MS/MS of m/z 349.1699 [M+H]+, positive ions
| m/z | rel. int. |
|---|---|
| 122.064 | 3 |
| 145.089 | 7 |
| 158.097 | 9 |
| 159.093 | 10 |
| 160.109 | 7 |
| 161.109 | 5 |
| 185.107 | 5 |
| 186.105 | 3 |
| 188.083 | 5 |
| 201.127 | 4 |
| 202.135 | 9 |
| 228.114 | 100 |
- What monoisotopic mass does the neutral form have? 348.1620
- Candidate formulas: C18H30Cl2O2 (+1.0 ppm), C17H24N4O2S (+1.8 ppm), C22H21FN2O (-3.4 ppm), C14H28N4O2S2 (-7.9 ppm), C12H22F2N8S (-8.6 ppm); 58 CHNOPSFCl formulas within 10 ppm
- Which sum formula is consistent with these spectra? C17H24N4O2S
- What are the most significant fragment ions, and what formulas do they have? 228.114 C13H14N3O+, 202.135 C12H16N3+, 122.064 C4H12NOS+
- Output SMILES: Cc1cc(C)cc(-n2nc(NC(=O)NC(C)CS(C)=O)cc2C)c1
- Instrument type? Bruker timsTOF Pro 2
- CE: 40 eV
- CCS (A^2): 190.7
